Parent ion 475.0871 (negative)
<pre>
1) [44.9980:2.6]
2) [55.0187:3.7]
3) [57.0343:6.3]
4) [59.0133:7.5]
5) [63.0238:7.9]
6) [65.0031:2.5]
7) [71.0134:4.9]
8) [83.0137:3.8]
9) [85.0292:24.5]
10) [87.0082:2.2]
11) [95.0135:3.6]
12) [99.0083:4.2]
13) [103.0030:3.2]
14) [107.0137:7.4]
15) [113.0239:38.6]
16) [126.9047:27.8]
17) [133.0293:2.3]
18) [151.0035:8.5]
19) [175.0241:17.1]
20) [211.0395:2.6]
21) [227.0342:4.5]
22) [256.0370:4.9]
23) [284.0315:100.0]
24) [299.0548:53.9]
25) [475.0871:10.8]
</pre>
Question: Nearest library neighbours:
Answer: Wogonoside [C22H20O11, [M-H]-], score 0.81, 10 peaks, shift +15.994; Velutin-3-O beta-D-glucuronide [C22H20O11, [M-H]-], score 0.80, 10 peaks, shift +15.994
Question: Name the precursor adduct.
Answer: [M-H]-
Question: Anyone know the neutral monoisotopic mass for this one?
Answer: 476.0955
Question: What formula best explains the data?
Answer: C22H20O12
Question: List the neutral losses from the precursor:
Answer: C6H8O6 (an anhydro-hexuronic acid) to 299.0548
Question: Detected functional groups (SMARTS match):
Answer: carboxylic acid, phenol, alcohol, methoxy, glycoside, benzene ring
Question: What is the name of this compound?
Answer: DiosMetin 7-O-beta-D-Glucuronide
Question: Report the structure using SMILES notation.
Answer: C1(O)C(C(=O)O)OC(Oc2cc(O)c3c(=O)cc(-c4ccc(OC)c(O)c4)oc3c2)C(O)C1O
Question: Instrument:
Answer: Orbitrap ID-X, MSn scans merged into one pseudo-MS2
Question: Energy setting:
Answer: NCE 20/30/40/60 merged
